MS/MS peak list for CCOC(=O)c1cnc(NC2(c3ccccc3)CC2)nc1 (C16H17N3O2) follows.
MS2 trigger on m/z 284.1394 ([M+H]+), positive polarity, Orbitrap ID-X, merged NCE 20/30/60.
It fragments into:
m/z | abundance (%)
----- | -----
91.0540 | 33
97.0395 | 11
115.0541 | 91
117.0699 | 84
122.0348 | 14
140.0455 | 40
153.0660 | 23
168.0770 | 22
178.0616 | 7
181.0975 | 11
256.1084 | 60
284.1399 | 100
